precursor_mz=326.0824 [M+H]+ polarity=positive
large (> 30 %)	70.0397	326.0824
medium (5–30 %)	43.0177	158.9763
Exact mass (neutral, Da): 325.0749
Formulas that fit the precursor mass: C9H14F2N5O4P (-0.1 ppm), C15H17Cl2N3O (+0.8 ppm), C14H11N7OS (+1.7 ppm), C13H16ClN5OS (-4.0 ppm); 37 CHNOPSFCl formulas within 5 ppm
Identify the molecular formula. C15H17Cl2N3O
What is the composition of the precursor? C15H18Cl2N3O+
Annotated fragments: 70.0397 C2H4N3+
Proposed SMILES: CC(C)(C)C(O)C(=Cc1ccc(Cl)cc1Cl)n1cncn1
Name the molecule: Diniconazole
Which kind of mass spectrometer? Orbitrap ID-X
Collision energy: NCE 15/20/45/60 merged
